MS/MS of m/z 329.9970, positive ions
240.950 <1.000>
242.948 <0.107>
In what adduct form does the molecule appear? [M+H]+. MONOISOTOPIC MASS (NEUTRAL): 328.9899. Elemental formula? C12H12BrNO5. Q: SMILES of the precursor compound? CC(NC(=O)c1cc(Br)c2c(c1)OCCO2)C(=O)O. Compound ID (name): (2R)-2-[(8-bromo-2,3-dihydro-1,4-benzodioxin-6-yl)formamido]propanoic acid. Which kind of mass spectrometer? Bruker timsTOF Pro 2. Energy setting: 20 eV. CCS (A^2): 229.3.
